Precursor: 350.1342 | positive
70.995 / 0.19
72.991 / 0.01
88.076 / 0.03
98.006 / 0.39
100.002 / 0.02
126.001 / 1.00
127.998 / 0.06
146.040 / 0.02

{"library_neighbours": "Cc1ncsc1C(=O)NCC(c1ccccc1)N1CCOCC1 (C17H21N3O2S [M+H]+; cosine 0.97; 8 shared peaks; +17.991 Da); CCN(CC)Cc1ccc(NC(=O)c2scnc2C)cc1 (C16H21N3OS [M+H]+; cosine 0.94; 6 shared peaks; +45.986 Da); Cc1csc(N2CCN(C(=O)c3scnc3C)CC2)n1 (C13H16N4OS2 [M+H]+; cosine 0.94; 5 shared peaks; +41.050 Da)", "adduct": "[M+H]+", "candidate_formulas": "C17H20FN3O2S (+2.6 ppm), C11H22F3N3O4S (-4.0 ppm), C19H21ClFNO2 (+7.0 ppm); 75 CHNOPSFCl formulas within 10 ppm", "formula": "C17H20FN3O2S", "precursor_ion": "C17H21FN3O2S+", "fragments": "98.006 C4H4NS+", "rdbe": "9", "smiles": "Cc1ncsc1C(=O)NCC(c1ccc(F)cc1)N1CCOCC1", "instrument": "Bruker timsTOF Pro 2", "collision_energy": "60 eV", "ccs": "180.8"}
